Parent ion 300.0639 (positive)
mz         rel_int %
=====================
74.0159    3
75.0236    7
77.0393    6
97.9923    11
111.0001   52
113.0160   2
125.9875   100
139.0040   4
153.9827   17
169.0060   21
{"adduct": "[M+H]+", "candidate_formulas": "C13H14ClNO5 (+1.9 ppm), C14H10ClN5O (-2.6 ppm), C6H12Cl2FN9 (-3.5 ppm), C12H15ClN3O2P (-8.1 ppm); 53 CHNOPSFCl formulas within 10 ppm", "formula": "C13H14ClNO5", "fragments": "169.0060 C8H6ClO2+, 153.9827 C7H3ClO2+, 125.9875 C6H3ClO+, 111.0001 C6H4Cl+, 97.9923 C5H3Cl+", "diagnostic_ions": "77.0393 = phenyl", "smiles": "COc1ccc(Cl)cc1C(=O)N1CCOC(C(=O)O)C1", "instrument": "Bruker timsTOF Pro 2", "collision_energy": "60 eV", "ccs": "162.2"}
